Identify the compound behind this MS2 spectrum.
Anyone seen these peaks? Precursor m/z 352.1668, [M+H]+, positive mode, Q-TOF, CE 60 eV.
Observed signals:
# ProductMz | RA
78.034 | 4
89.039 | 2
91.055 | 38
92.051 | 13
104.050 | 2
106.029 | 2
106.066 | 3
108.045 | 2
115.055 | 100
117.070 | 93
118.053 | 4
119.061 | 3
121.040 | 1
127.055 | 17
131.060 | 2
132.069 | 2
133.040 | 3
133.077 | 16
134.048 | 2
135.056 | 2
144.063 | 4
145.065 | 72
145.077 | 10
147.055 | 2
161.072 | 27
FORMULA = C20H21N3O3
GROUPS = amide; benzene ring; pyridine; morpholine; furan
SMILES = c1(N2CCOCC2)ncccc1C(=O)NC(C)c1cc2ccccc2o1
NAME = N-[1-(1-benzofuran-2-yl)ethyl]-2-(morpholin-4-yl)pyridine-3-carboxamide
